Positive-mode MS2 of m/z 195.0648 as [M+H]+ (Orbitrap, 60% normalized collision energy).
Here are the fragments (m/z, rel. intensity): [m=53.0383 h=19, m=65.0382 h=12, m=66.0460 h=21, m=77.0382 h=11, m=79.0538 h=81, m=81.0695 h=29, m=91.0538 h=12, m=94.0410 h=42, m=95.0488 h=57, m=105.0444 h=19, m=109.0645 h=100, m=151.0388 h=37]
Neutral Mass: 194.0579
Precursor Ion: C10H11O4+
Formula: C10H10O4
Rdbe: 6
Np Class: Polyketides; Cyclic polyketides; Phthalide derivatives
Groups: lactone; methoxy; benzene ring
Smiles: COc1cc2c(c(OC)c1)C(=O)OC2
Name: 5,7-Dimethoxyphthalide
